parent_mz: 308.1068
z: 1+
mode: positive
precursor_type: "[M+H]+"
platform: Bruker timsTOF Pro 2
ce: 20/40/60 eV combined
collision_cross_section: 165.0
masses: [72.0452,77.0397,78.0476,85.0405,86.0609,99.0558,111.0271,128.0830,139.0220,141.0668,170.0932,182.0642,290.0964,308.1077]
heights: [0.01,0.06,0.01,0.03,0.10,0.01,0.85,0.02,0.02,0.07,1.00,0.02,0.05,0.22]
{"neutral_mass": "307.0991", "precursor_ion": "C14H18N3O3S+", "fragments": "170.0932 C7H12N3O2+; 111.0271 C6H7S+; 86.0609 C4H8NO+", "formula": "C14H17N3O3S", "rdbe": "8", "groups": "amide, morpholine, thiophene", "smiles": "c1cc(C(C)C(=O)N2CCOC(c3nnc(C)o3)C2)cs1"}
